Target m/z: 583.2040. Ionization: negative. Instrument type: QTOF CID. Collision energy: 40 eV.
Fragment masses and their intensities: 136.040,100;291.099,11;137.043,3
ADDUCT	[2M-H]-
FORMULA	C14H16N2O5
SMILES	C1CCN(C(=O)COc2ccc(C(N)=O)cc2)C1C(=O)O
